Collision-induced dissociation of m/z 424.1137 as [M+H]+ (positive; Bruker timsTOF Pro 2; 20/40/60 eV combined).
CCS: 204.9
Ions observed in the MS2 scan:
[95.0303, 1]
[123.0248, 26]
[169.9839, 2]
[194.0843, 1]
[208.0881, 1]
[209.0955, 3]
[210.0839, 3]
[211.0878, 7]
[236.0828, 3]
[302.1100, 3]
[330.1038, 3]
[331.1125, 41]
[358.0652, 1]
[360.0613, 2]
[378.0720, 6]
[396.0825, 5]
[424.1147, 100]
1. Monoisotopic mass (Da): 423.1053
2. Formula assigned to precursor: C22H19FN3O3S+
3. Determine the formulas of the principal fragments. 396.0825 C20H15FN3O3S+; 378.0720 C20H13FN3O2S+; 302.1100 C19H13FN3+; 123.0248 C7H4FO+
4. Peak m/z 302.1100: C19H13FN3+
5. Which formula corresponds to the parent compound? C22H18FN3O3S
6. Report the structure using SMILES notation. CCS(=O)(=O)c1ccc(F)c(C(=O)Nc2ccc(-c3nc4ccccc4[nH]3)cc2)c1
